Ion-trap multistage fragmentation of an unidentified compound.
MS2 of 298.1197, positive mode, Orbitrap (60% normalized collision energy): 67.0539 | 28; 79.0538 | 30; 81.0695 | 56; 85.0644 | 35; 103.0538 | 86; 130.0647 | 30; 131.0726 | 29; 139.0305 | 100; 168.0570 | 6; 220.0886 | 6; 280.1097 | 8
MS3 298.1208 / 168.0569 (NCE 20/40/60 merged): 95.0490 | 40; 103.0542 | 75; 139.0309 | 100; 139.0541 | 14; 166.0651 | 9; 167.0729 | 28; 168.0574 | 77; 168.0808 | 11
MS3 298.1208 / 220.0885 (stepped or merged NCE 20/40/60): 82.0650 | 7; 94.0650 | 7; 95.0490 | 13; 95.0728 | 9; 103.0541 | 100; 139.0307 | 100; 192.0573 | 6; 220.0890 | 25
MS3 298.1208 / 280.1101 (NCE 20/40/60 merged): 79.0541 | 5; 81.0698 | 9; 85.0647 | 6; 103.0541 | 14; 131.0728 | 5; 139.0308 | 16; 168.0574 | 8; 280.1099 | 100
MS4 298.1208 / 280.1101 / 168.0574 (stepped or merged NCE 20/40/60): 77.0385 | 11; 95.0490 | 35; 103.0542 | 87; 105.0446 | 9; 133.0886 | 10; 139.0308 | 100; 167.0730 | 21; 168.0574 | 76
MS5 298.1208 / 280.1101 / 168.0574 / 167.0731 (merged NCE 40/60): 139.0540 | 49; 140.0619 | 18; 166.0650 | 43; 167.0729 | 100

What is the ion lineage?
C15H21ClNO3+, minus C6H10O3 gives C9H11ClN+
C15H21ClNO3+, minus C2H6O3 gives C13H15ClN+
C15H21ClNO3+, minus H2O gives C15H19ClNO2+, minus C6H8O2 gives C9H11ClN+
{"adduct": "[M+H]+", "formula": "C15H20ClNO3", "smiles": "C1CN(CC(O)c2cccc(Cl)c2)CCC1CC(=O)O"}
